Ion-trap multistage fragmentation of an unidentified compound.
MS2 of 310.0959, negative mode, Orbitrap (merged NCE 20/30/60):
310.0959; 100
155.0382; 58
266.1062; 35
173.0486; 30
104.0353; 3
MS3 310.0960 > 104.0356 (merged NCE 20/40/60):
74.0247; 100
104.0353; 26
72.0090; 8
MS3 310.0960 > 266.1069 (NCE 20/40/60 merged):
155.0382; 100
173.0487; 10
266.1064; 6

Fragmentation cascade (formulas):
C14H17ClN3O3- -(CO2)-> C13H17ClN3O-
adduct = [M-H]-
formula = C14H18ClN3O3
smiles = CC(C)c1ncc(Cl)c(C(=O)N2CCC(C)(C(=O)O)C2)n1
